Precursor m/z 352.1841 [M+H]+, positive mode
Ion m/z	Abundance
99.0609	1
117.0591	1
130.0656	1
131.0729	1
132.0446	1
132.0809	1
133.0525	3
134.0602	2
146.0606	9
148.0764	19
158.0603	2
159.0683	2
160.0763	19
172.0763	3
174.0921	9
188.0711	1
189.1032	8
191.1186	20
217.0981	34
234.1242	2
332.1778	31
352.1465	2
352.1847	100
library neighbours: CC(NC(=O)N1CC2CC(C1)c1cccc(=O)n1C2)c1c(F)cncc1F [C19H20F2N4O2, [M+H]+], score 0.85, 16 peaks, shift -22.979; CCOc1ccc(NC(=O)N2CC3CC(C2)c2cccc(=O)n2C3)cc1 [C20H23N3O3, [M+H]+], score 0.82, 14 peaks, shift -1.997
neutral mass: 351.1758
formula: C18H23F2N3O2
groups: urea, pyridine, piperidine
name: (1R,9R)-N-(4,4-difluorocyclohexyl)-6-oxo-7,11-diazatricyclo[7.3.1.0,2,7]trideca-2,4-diene-11-carboxamide
smiles: O=C(NC1CCC(F)(F)CC1)N1CC2CC(C1)c1cccc(=O)n1C2
instrument: Bruker timsTOF Pro 2
collision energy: stepped 20/40/60 eV
ccs: 179.9
